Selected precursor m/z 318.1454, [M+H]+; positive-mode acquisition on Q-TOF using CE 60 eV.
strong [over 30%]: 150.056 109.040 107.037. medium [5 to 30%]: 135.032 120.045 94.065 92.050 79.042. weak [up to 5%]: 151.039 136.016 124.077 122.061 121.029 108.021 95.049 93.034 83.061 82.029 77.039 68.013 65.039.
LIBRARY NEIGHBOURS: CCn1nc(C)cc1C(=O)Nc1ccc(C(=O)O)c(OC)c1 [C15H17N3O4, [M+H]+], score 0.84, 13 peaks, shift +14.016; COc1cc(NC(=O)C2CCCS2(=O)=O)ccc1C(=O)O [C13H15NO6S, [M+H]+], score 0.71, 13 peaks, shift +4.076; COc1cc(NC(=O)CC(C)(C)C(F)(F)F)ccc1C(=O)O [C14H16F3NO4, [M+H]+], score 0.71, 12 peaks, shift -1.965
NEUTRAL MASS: 317.1376
CANDIDATE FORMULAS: C16H19N3O4 (+1.8 ppm), C13H23ClF3NO2 (+3.7 ppm), C10H21F2N3O6 (-5.4 ppm), C9H16FN9O3 (+6.7 ppm), C11H25F2N3OS2 (-8.2 ppm); 41 CHNOPSFCl formulas within 10 ppm
FORMULA: C16H19N3O4
FRAGMENTS: 150.056 C8H8NO2+, 135.032 C7H5NO2+, 109.040 C5H5N2O+, 107.037 C6H5NO+, 92.050 C6H6N+
DIAGNOSTIC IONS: 77.039 = phenyl
GROUPS: carboxylic acid; amide; methoxy; benzene ring; pyrazole
NAME: 2-methoxy-4-[3-methyl-1-(propan-2-yl)-1H-pyrazole-4-amido]benzoic acid
SMILES: COc1cc(NC(=O)c2cn(C(C)C)nc2C)ccc1C(=O)O
